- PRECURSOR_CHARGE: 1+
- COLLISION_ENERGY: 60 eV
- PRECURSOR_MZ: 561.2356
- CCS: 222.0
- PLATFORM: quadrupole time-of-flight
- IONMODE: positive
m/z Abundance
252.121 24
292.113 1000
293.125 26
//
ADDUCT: [2M+Na]+
FORMULA: C14H17F2NO2
